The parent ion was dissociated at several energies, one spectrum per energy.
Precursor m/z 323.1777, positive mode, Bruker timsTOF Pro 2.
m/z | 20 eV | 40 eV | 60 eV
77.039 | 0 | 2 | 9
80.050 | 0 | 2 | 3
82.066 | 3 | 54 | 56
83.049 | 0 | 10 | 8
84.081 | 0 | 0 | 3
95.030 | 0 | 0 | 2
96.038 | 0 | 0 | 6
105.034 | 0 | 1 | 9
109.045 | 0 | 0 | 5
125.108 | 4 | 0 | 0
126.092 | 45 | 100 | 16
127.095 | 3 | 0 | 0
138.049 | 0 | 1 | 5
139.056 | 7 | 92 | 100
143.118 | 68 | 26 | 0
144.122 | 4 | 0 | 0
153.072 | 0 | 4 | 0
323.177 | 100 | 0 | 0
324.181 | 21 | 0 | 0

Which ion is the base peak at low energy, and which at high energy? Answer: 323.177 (C17H24FN2O3+) and 139.056 (C8H8FO+), respectively.
{"adduct": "[M+H]+", "formula": "C17H23FN2O3", "smiles": "COc1ccc(CCC(=O)N2CCC(CC(N)=O)CC2)cc1F", "name": "2-{1-[3-(3-fluoro-4-methoxyphenyl)propanoyl]piperidin-4-yl}acetamide"}
